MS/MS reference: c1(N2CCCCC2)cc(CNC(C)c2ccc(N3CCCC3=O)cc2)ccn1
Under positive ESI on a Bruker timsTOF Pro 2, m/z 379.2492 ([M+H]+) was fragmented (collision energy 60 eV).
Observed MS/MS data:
dominant (over 30%): [188.107, 163.123]
intermediate (5 to 30%): [190.134, 176.131, 170.097, 161.108, 160.112, 144.081, 132.081, 120.081, 118.065, 107.061]
minor (up to 5%): [177.138]
Collision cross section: 186.9
